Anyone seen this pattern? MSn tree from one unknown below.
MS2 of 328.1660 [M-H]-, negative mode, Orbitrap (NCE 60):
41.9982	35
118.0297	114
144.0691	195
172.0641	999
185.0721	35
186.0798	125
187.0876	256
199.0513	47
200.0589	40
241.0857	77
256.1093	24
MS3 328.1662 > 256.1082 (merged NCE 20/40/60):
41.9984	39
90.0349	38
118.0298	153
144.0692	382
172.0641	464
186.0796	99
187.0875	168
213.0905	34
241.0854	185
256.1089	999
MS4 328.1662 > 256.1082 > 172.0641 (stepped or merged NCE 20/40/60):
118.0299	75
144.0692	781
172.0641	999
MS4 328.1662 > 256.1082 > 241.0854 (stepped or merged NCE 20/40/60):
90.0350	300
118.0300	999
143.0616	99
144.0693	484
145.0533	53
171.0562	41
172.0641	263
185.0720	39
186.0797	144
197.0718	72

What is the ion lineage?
C18H22N3O3- -(C4H8O)-> C14H14N3O2- -(C4H6NO)-> C10H8N2O-
C18H22N3O3- -(C4H8O)-> C14H14N3O2- -(CH3)-> C13H11N3O2-
1. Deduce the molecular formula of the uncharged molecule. C18H23N3O3
2. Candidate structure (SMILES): COc1cccc(-c2nc(C(=O)N3CCOCC3(C)C)c(C)[nH]2)c1
